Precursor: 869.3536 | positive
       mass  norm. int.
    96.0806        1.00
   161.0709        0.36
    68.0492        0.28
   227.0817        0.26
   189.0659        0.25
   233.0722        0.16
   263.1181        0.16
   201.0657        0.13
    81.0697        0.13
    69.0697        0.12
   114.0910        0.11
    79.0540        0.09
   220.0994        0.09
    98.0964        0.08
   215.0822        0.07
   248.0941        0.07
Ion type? [M+H]+
What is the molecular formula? C40H52F4N6O9S
Can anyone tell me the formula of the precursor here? C40H53F4N6O9S+
Compound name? Voxilaprevir
Canonical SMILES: C1C2CCCCC(F)(F)c3nc4ccc(OC)cc4nc3OC3CN(C(=O)C(C(C)(C)C)NC(=O)OC12)C(C(=O)NC1(C(=O)NS(=O)(=O)C2(C)CC2)CC1C(F)F)C3CC
Which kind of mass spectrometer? Orbitrap ID-X
Collision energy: NCE 60
